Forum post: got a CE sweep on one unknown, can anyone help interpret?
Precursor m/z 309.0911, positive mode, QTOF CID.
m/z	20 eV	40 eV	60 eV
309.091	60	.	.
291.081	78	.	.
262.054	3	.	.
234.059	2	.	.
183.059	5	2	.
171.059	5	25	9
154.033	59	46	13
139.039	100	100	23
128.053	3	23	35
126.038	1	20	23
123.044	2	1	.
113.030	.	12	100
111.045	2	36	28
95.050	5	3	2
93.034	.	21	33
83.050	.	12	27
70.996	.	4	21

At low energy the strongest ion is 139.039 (C7H7O3+), but at high energy 113.030 (C5H7NS+) outgrows it.
{"adduct": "[M+H]+", "fragments": "291.081 C14H15N2O3S+, 171.059 C7H11N2OS+, 154.033 C7H8NOS+, 139.039 C7H7O3+, 128.053 C6H10NS+, 126.038 C6H8NS+, 113.030 C5H7NS+, 111.045 C6H7O2+", "formula": "C14H16N2O4S", "smiles": "o1c(CNC(=O)c2sc(CC)nc2C)cc(C)c1C(=O)O"}
